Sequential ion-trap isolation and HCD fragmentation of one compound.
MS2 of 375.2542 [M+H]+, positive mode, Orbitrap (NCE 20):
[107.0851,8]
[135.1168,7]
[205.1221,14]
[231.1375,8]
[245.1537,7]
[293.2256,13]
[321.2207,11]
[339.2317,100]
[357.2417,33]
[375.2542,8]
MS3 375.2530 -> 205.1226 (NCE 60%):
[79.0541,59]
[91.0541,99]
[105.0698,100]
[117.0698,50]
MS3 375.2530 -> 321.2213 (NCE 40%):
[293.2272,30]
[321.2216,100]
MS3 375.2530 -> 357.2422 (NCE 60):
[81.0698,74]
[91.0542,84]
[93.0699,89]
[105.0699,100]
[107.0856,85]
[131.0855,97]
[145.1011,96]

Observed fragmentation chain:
C23H35O4+ -(C10H18O2)-> C13H17O2+
C23H35O4+ -(H6O3)-> C23H29O+
C23H35O4+ -(H2O)-> C23H33O3+
- What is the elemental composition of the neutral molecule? C23H34O4
- Which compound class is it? Steroids and steroid derivatives / Steroid lactones
- Biosynthetic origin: Terpenoids; Steroids; Cardenolides
- Proposed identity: Uzarigenin
- Proposed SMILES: CC12CCC(O)CC1CCC1C2CCC2(C)C(C3=CC(=O)OC3)CCC12O
- Reported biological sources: Asclepias curassavica, Calotropis procera, Nerium oleander, Digitalis lanata and others
